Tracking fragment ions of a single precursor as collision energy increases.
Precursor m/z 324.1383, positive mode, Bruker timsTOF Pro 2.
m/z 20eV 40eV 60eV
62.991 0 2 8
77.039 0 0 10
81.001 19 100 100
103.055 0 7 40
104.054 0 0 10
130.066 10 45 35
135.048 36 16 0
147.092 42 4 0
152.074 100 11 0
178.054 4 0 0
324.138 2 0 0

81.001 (CH5O2S+) becomes the base peak at high energy, while 152.074 (C5H14NO2S+) holds that role at low energy.
- How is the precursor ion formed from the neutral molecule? [M+H]+
- Fragment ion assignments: 152.074 C5H14NO2S+, 147.092 C9H11N2+, 135.048 C5H11O2S+, 130.066 C9H8N+, 104.054 C4H10NS+, 103.055 C8H7+, 81.001 CH5O2S+
- Neutral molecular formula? C15H21N3O3S
- Proposed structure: CC(CCS(C)(=O)=O)NC(=O)NCCc1cccc(C#N)c1
